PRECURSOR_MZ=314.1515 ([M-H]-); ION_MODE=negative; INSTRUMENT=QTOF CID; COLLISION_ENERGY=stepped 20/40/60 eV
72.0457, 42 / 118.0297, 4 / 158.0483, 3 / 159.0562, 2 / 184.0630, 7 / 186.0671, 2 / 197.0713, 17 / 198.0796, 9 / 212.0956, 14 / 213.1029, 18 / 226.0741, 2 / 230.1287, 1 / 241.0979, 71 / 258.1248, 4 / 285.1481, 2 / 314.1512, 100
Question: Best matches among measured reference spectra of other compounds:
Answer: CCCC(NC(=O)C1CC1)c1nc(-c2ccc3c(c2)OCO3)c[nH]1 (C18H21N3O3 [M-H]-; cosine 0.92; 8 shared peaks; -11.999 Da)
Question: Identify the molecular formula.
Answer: C17H21N3O3
Question: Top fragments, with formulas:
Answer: 241.0979 C14H13N2O2-, 213.1029 C13H13N2O-, 72.0457 C3H6NO-
Question: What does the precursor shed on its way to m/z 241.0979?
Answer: C3H7NO
Question: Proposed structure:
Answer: CCCC(NC(=O)CC)c1nc(-c2ccc3c(c2)OCO3)c[nH]1
